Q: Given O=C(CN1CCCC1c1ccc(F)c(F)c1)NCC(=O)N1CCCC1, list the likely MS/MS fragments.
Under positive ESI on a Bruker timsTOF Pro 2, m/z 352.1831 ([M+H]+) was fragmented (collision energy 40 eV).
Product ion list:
m/z: 196.094 179.067 167.067 147.061 129.103 127.036 72.081 69.058 68.050
rel. int.: 1.00 0.04 0.85 0.04 0.12 0.25 0.05 0.03 0.04
CCS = 181.8
